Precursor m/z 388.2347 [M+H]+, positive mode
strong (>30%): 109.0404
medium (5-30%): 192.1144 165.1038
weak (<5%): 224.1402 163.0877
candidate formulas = C20H29N5O3 (+1.0 ppm), C20H37NO2S2 (+2.2 ppm), C17H30F5N3O (-9.0 ppm); 43 CHNOPSFCl formulas within 10 ppm
formula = C20H29N5O3
fragments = 224.1402 C11H18N3O2+; 192.1144 C10H14N3O+; 165.1038 C9H13N2O+; 109.0404 C5H5N2O+
groups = amide, methoxy, piperidine, pyrazole
name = 1-(1-tert-butyl-3-methyl-1H-pyrazole-4-carbonyl)-4-(3-cyclopropyl-1,2,4-oxadiazol-5-yl)-4-methoxypiperidine
smiles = COC1(c2nc(C3CC3)no2)CCN(C(=O)c2cn(C(C)(C)C)nc2C)CC1
instrument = Bruker timsTOF Pro 2
collision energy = 40 eV
ccs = 205.8
